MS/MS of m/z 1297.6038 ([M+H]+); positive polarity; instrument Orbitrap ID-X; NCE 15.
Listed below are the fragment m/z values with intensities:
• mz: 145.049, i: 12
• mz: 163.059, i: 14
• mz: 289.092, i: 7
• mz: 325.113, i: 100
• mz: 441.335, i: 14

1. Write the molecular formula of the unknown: C60H96O30
2. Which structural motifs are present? ester; alcohol; glycoside
3. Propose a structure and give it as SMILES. CC1(C)CCC2(C(=O)OC3OC(COC4OC(CO)C(O)C(O)C4OC4OC(CO)C(O)C(O)C4O)C(O)C(OC4OC(CO)C(O)C(O)C4O)C3O)CCC3(C)C(=CCC4C5(C)CCC(O)C(C)(C(=O)OC6OC(CO)C(O)C(O)C6O)C5CCC43C)C2C1
4. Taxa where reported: Gypsophila vaccaria, Gypsophila arabica
